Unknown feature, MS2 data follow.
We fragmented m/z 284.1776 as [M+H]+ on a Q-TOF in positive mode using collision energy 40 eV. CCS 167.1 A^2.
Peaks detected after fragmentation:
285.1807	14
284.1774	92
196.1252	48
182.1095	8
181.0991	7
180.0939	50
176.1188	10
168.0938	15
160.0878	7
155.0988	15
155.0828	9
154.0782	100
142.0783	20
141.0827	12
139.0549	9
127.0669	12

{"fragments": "196.1252 C10H15FN3+; 182.1095 C9H13FN3+; 180.0939 C9H11FN3+; 168.0938 C8H11FN3+; 154.0782 C7H9FN3+; 142.0783 C6H9FN3+; 127.0669 C6H8FN2+", "formula": "C14H22FN3O2", "rdbe": "5", "groups": "methoxy; morpholine; pyrimidine; aryl fluoride", "smiles": "CCc1ncnc(N2CC(COC)OC(C)(C)C2)c1F"}
